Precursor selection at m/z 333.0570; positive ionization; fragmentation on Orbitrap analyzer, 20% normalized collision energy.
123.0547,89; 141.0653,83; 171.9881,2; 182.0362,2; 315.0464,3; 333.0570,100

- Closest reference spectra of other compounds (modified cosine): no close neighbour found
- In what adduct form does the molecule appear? [M+H]+
- Calculate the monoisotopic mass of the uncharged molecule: 332.0499
- So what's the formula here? C15H13ClN4OS
- Assign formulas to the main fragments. 315.0464 C15H12ClN4S+; 123.0547 C6H7N2O+
- What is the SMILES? Cc1cn(C)nc1C(=O)Nc1nc(-c2ccc(Cl)cc2)cs1
